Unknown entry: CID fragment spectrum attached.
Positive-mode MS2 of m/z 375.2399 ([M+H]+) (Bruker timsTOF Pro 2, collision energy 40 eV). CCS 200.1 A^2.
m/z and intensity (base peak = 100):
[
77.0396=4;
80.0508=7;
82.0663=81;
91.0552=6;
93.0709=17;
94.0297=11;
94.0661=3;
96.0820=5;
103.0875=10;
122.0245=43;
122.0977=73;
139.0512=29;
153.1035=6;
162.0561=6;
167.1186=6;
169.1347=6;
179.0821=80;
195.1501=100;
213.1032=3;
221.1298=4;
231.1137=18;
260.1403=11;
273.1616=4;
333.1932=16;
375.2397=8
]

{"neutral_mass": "374.2318", "formula": "C20H30N4O3", "groups": "amide; tertiary amine; pyridine; piperidine; pyrrolidine", "smiles": "CC(C)Oc1cccc(C(=O)NC2CC3CCC(C2)N3CC(=O)N(C)C)n1"}
